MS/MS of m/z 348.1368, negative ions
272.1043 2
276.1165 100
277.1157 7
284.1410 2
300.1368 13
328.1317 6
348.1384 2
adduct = [M-H]-
formula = C17H20FN3O4
fragments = 328.1317 C17H18N3O4-; 276.1165 C14H15FN3O2-
neutral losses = FH (hydrogen fluoride) to 328.1317
smiles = Cc1nn(C(C)C)cc1C(=O)Nc1ccc(OC(C)C(=O)O)c(F)c1
instrument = Bruker timsTOF Pro 2
collision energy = 20 eV
ccs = 180.2
